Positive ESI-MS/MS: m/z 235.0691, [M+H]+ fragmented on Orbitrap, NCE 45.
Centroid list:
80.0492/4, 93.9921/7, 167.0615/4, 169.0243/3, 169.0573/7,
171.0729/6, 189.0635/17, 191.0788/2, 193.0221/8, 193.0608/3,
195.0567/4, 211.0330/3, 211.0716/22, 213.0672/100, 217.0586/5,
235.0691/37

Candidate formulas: C9H9F3N2O2 (+0.9 ppm), C7H6N8O2 (+1.9 ppm), C7H14N4OS2 (+3.9 ppm); 8 CHNOPSFCl formulas within 5 ppm
Chemical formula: C9H9F3N2O2
Which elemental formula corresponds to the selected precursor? C9H10F3N2O2+
Fragment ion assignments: 193.0221 C6H4F3N2O2+; 189.0635 C8H8F3N2+; 171.0729 C8H9F2N2+; 169.0573 C8H7F2N2+; 93.9921 C4NO2+
Name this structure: 2-(trifluoromethyl)-5H,6H,7H,8H-imidazo[1,2-a]pyridine-3-carboxylic acid
Translate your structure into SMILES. C1CCn2c(nc(C(F)(F)F)c2C(=O)O)C1
